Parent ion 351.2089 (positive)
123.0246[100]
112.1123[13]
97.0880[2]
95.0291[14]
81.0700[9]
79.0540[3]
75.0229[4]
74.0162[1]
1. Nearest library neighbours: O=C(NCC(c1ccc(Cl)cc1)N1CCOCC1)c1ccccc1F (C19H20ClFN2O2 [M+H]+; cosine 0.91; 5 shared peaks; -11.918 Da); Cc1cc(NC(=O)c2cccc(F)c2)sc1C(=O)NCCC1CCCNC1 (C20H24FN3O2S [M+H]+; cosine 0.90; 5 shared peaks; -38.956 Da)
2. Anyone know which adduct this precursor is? [M+H]+
3. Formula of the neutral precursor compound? C19H27FN2O3
4. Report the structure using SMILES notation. CC(C)C(NC(=O)c1ccccc1F)C(=O)N(C)CC1(O)CCCC1
5. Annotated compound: 2-[(2-fluorophenyl)formamido]-N-[(1-hydroxycyclopentyl)methyl]-N,3-dimethylbutanamide
6. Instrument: Bruker timsTOF Pro 2
7. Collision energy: 60 eV
8. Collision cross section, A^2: 182.3
